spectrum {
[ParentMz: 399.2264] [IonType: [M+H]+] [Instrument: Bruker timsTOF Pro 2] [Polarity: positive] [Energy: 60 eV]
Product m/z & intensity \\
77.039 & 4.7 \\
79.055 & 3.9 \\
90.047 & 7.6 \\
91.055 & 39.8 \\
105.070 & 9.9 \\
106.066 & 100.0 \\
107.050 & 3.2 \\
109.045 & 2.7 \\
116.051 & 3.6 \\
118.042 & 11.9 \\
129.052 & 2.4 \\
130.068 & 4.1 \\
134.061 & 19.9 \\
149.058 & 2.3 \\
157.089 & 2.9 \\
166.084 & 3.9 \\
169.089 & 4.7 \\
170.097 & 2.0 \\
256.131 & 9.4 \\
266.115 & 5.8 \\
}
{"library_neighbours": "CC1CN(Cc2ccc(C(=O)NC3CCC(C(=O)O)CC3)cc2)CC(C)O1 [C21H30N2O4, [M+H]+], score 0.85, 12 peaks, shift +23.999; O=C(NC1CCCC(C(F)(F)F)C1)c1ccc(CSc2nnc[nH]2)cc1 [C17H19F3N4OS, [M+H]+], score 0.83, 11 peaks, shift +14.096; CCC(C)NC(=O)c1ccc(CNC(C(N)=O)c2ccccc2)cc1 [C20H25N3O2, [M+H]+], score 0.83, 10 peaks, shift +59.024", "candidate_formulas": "C21H29F3N2O2 (+2.5 ppm), C20H40Cl2OS (+3.6 ppm), C18H36ClFN2O2S (+5.3 ppm), C19H37ClFO3P (+9.6 ppm); 71 CHNOPSFCl formulas within 10 ppm", "formula": "C21H29F3N2O2", "fragments": "256.131 C14H17F3N+; 134.061 C8H8NO+; 118.042 C8H6O+; 106.066 C7H8N+; 91.055 C7H7+", "smiles": "CC1CN(Cc2ccc(C(=O)NC3CCCCC3C(F)(F)F)cc2)CC(C)O1", "name": "4-[(2,6-dimethylmorpholin-4-yl)methyl]-N-[2-(trifluoromethyl)cyclohexyl]benzamide"}
